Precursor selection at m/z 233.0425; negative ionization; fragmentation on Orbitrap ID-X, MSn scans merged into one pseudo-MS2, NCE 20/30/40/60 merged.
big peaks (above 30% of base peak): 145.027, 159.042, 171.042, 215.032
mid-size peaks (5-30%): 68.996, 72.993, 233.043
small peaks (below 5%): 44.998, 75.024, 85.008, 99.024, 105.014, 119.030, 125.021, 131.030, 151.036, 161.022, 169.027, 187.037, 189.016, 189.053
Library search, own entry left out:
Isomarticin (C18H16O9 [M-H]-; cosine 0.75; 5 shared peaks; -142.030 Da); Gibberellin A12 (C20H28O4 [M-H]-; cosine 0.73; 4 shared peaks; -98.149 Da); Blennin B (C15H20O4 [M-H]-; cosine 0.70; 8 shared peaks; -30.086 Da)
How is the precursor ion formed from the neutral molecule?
[M-H]-
Elemental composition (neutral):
C10H9F3O3
Formula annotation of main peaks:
215.032 C10H6F3O2-; 189.053 C9H8F3O-; 187.037 C9H6F3O-; 171.042 C9H6F3-; 159.042 C8H6F3-; 145.027 C7H4F3-; 72.993 C2HO3-; 68.996 CF3-
Precursor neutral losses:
H2O (water) to 215.032; CO2 (carbon dioxide) to 189.053; CH2O2 (formic acid (or H2O + CO)) to 187.037
Give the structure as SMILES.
O=C(O)C(O)Cc1cccc(C(F)(F)F)c1
